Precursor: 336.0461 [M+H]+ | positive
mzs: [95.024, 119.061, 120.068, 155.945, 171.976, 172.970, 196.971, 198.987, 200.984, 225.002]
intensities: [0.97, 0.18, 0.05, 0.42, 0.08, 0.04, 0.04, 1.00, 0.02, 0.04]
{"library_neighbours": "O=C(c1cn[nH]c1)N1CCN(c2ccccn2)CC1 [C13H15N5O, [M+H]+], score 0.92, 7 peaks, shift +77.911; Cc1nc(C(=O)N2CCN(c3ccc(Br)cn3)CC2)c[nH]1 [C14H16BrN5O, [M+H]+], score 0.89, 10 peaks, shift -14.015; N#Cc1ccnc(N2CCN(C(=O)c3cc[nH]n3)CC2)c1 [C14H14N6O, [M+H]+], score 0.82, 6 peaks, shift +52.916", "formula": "C13H14BrN5O", "smiles": "O=C(c1cn[nH]c1)N1CCN(c2ccc(Br)cn2)CC1", "instrument": "Bruker timsTOF Pro 2", "collision_energy": "60 eV", "ccs": "164.9"}
